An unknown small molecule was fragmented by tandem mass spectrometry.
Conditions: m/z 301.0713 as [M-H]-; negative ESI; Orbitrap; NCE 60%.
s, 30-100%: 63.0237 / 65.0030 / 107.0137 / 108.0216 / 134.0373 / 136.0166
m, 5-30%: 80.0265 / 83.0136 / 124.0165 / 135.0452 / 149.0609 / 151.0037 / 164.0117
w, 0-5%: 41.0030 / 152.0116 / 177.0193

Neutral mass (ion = [M-H]-): 301.0713 + 1.0073 = 302.0786 Da.
29 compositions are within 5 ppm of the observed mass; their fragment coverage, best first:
C14H16F2O3S -0.8 ppm, 100%
C11H15ClN4O4 +1.3 ppm, 100%
C16H14O6 -1.5 ppm, 100%
Tied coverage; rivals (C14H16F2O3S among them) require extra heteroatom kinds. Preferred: C16H14O6, -1.5 ppm, RDBE 10.
Peak-by-peak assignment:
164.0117 C8H4O4-, loss of C8H9O2
151.0037 C7H3O4-, loss of C9H10O2
136.0166 C7H4O3-, loss of C9H9O3
135.0452 C8H7O2-, loss of C8H6O4
134.0373 C8H6O2-, loss of C8H7O4
108.0216 C6H4O2-, loss of C10H9O4
107.0137 C6H3O2-, loss of C10H10O4
80.0265 C5H4O-, loss of C11H9O5
63.0237 C5H3-, loss of C11H10O6
The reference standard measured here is Homoeriodictyol, C16H14O6, COc1cc(C2CC(=O)c3c(O)cc(O)cc3O2)ccc1O.
Identify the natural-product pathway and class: Shikimates and Phenylpropanoids; Flavonoids
Detected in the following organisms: Eriodictyon californicum, Viscum angulatum, Tanacetum sibiricum and 8 more
